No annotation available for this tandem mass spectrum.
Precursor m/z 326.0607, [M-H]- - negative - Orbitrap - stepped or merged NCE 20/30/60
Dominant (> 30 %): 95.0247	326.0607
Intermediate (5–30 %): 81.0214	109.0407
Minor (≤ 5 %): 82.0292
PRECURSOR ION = C13H13FN3O4S-
FRAGMENTS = 109.0407 C5H5N2O-; 95.0247 C4H3N2O-
FORMULA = C13H14FN3O4S
GROUPS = methoxy, sulfonamide, benzene ring, aryl fluoride
SMILES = COc1ccc(F)cc1S(=O)(=O)NCCn1ncccc1=O
